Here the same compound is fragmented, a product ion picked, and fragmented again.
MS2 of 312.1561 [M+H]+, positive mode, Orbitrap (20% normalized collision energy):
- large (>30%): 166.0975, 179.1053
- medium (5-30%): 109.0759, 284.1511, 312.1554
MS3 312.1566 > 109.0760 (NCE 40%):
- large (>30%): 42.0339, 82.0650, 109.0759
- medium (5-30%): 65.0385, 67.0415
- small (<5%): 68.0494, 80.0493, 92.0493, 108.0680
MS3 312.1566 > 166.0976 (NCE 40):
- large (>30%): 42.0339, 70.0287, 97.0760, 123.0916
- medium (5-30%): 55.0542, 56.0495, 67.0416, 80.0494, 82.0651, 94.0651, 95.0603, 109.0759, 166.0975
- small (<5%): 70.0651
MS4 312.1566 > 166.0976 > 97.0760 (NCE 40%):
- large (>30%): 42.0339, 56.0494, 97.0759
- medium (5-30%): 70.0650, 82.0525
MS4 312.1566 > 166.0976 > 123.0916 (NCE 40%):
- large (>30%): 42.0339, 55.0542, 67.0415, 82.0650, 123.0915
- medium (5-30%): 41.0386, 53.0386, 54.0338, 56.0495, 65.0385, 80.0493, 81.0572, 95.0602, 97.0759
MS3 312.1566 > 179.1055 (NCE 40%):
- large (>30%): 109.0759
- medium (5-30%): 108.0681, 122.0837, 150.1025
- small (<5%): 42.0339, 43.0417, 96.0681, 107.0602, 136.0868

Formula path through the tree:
C15H18N7O+ -(C9H9N5O)-> C6H9N2+
C15H18N7O+ -(C7H6N4)-> C8H12N3O+ -(C3H3NO)-> C5H9N2+
C15H18N7O+ -(C7H6N4)-> C8H12N3O+ -(CHNO)-> C7H11N2+
- So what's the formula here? C15H17N7O
- Please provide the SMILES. Cc1cc(C)n(CCNC(=O)c2nnn(-c3ccccc3)n2)n1
